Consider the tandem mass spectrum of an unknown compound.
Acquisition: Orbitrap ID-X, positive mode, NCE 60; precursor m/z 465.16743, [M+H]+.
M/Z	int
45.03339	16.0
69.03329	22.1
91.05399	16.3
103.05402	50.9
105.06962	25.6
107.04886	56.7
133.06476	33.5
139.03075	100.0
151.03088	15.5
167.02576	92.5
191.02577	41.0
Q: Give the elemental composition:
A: C24H29ClO7
Q: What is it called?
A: Bexagliflozin
Q: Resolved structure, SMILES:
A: OCC1OC(c2ccc(Cl)c(Cc3ccc(OCCOC4CC4)cc3)c2)C(O)C(O)C1O
